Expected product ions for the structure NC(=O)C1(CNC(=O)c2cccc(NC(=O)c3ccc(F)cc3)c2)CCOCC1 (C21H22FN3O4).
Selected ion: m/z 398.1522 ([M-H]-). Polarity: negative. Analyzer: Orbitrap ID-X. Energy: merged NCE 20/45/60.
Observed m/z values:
# peak_mz | Intensity
398.1523 | 1.00
269.0730 | 0.96
41.9980 | 0.29
128.0712 | 0.25
173.0350 | 0.22
267.0569 | 0.13
110.0607 | 0.10
95.0297 | 0.06
126.0554 | 0.06
98.0606 | 0.05
108.0449 | 0.05
145.0401 | 0.04
